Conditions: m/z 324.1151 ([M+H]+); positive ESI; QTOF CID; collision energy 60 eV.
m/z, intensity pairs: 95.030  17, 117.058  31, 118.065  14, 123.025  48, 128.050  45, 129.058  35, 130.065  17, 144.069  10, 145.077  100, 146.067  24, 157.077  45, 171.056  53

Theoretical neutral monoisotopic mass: 323.1070. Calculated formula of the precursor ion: C18H15FN3O2+. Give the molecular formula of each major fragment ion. 171.056 C10H7N2O+; 145.077 C9H9N2+; 123.025 C7H4FO+. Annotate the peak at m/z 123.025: C7H4FO+. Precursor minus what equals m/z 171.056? C8H8FNO. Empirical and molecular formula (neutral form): C18H14FN3O2. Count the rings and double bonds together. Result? 13. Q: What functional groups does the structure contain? amide, benzene ring, pyridine, aryl fluoride. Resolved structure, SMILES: O=C(CNC(=O)c1ccccc1F)Nc1ccc2ncccc2c1.
